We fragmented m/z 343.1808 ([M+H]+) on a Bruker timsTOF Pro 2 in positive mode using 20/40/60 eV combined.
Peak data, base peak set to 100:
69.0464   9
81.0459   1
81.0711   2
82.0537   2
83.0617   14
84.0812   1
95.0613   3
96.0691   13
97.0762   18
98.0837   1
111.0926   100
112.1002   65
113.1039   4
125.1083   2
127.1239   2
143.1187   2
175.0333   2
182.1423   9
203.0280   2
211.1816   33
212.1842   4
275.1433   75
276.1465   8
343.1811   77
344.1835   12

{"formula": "C15H26N4O3S", "smiles": "CCN1CCN(S(=O)(=O)CCC2CCCO2)CC1c1ncc[nH]1"}
